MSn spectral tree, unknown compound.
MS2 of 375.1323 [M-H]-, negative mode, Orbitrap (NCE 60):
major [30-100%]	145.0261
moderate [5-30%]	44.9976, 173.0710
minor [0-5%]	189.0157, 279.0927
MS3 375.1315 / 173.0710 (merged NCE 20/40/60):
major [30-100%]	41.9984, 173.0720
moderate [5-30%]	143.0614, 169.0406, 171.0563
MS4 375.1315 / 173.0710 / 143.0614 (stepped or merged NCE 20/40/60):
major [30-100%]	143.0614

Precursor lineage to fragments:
C20H18F3N2O2-, minus C10H9F3O gives C10H9N2O-, minus CH2O gives C9H7N2-
{"formula": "C20H19F3N2O2", "smiles": "CCC(=O)N1CCCc2ccc(NC(=O)c3ccccc3C(F)(F)F)cc21"}
